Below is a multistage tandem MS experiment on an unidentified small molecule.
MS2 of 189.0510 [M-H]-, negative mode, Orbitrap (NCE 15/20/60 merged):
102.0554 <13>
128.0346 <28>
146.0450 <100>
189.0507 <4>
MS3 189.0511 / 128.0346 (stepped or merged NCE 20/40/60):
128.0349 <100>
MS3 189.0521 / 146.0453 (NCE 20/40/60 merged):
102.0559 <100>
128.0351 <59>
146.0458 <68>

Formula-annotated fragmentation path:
C6H9N2O5-, minus CH3NO2 gives C5H6NO3-
C6H9N2O5-, minus CHNO gives C5H8NO4-
formula: C6H10N2O5
smiles: NC(=O)NC(CCC(=O)O)C(=O)O
name: Carglumic acid
